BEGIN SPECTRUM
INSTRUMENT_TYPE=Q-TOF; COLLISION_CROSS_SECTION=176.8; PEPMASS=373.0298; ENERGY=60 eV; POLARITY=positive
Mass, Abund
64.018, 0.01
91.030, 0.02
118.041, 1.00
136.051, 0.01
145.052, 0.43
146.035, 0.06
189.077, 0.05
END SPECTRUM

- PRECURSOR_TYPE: [M+H]+
- Annotate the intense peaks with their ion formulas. 189.077 C9H9N4O+, 146.035 C7H4N3O+, 145.052 C7H5N4+, 118.041 C6H4N3+
- What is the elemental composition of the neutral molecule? C16H13BrN4O2
- Structure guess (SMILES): O=C(c1ccc2nc[nH]c2n1)N1CCOc2ccc(Br)cc2C1
